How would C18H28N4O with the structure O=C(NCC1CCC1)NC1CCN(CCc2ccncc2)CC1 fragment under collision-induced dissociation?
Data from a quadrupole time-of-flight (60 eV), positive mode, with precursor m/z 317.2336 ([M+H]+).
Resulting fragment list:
70.067  0.80; 77.040  0.10; 96.082  0.24; 106.066  1.00; 113.072  0.21; 139.087  0.42; 181.134  0.09; 189.139  0.10
CCS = 178.9
